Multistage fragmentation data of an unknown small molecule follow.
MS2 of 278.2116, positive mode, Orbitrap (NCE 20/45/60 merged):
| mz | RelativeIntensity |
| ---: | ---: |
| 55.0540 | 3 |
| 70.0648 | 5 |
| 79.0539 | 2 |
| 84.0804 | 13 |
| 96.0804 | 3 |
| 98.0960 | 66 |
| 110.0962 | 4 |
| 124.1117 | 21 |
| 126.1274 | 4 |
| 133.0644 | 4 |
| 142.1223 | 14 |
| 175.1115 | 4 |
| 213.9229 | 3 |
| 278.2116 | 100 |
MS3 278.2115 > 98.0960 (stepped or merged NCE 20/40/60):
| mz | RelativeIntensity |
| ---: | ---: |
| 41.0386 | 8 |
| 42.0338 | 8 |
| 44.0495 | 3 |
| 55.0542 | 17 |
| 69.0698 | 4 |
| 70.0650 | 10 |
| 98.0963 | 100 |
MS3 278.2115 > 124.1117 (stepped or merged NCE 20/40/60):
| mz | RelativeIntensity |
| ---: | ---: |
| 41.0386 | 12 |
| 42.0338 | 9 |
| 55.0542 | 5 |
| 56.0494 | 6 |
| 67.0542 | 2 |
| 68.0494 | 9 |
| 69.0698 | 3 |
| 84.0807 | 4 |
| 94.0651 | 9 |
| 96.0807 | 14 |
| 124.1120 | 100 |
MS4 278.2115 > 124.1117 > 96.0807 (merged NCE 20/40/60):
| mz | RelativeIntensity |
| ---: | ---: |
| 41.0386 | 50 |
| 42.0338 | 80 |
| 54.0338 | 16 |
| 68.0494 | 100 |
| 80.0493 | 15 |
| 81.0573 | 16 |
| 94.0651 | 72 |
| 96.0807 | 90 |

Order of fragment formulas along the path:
C17H28NO2+ -(C11H16O2)-> C6H12N+
C17H28NO2+ -(C9H14O2)-> C8H14N+ -(C2H4)-> C6H10N+
ADDUCT: [M+H]+
FORMULA: C17H27NO2
SMILES: CCCc1ccc(OCC(O)CN2CCCCC2)cc1
